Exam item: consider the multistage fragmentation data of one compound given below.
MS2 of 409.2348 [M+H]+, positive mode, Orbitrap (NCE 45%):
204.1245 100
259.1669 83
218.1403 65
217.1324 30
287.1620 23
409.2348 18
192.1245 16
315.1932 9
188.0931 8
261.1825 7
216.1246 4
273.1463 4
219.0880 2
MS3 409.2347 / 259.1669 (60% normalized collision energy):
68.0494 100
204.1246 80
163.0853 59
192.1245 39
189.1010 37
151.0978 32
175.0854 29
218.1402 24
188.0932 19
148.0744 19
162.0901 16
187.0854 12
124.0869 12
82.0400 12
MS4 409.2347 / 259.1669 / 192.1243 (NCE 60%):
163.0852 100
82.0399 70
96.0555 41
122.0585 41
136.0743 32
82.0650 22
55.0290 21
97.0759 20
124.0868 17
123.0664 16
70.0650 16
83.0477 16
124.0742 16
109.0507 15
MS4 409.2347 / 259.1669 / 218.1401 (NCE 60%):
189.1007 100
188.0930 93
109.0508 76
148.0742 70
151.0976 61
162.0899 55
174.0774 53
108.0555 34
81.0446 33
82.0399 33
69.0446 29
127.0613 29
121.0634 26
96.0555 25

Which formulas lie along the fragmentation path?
C22H29N6O2+, minus C9H10O2 gives C13H19N6+, minus C4H5N gives C9H14N5+
C22H29N6O2+, minus C9H10O2 gives C13H19N6+, minus C2H3N gives C11H16N5+
Question: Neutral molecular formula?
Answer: C22H28N6O2
Question: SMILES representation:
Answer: CCCc1cc(N2CCN(C(=O)C(C)Oc3ccccc3)CC2)nc2nnc(C)n12
Question: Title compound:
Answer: 1-(4-{3-METHYL-5-PROPYL-[1,2,4]TRIAZOLO[4,3-A]PYRIMIDIN-7-YL}PIPERAZIN-1-YL)-2-PHENOXYPROPAN-1-ONE
